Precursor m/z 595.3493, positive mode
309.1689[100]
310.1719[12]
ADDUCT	[2M+Na]+
FORMULA	C16H22N4O
RDBE	8
INSTRUMENT	Bruker timsTOF Pro 2
COLLISION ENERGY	stepped 20/40/60 eV
CCS	249.9
